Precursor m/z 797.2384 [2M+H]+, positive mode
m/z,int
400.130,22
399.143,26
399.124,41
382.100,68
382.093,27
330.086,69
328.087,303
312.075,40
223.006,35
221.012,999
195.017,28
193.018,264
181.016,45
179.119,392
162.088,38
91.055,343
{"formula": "C20H19ClN4O3", "diagnostic_ions": "91.055 = benzyl/tropylium", "smiles": "NC(=O)CCN(Cc1ccccc1)C(=O)Cn1cnc2cc(Cl)ccc2c1=O", "name": "3-[N-benzyl-2-(7-chloro-4-oxo-3,4-dihydroquinazolin-3-yl)acetamido]propanamide", "instrument": "Bruker timsTOF Pro 2", "collision_energy": "60 eV", "ccs": "264.6"}
